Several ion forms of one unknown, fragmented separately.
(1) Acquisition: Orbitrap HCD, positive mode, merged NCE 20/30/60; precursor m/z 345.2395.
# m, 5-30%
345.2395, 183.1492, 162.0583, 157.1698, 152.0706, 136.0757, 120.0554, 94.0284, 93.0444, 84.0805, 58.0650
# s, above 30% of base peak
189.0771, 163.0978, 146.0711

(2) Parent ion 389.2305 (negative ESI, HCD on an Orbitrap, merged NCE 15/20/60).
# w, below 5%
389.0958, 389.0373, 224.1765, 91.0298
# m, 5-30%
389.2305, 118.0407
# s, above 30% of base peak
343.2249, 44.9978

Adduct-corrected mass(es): 344.2322 from 345.2395 as [M+H]+; 344.2323 from 389.2305 as [M+HCOO]-.
1. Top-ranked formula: C18H28N6O
2. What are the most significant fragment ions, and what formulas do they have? from the [M+HCOO]- precursor, 343.2249 C18H27N6O-; 118.0407 C6H4N3-
3. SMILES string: CC(NC(=O)NC1CC(C)(C)NC(C)(C)C1)c1nnc2ccccn12
